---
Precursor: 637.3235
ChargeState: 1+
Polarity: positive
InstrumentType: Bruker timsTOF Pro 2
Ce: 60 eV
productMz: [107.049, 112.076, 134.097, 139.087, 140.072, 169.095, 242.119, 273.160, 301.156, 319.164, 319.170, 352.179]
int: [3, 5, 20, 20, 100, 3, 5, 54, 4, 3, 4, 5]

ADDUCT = [2M+H]+
NEUTRAL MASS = 318.1580
FORMULA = C17H22N2O4
FRAGMENTS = 301.156 C17H21N2O3+; 273.160 C16H21N2O2+; 242.119 C15H16NO2+; 140.072 C7H10NO2+; 139.087 C7H11N2O+; 134.097 C9H12N+; 112.076 C6H10NO+; 107.049 C7H7O+
SMILES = CN1CCC(C(=O)NCC(C)(C(=O)O)c2ccccc2)CC1=O
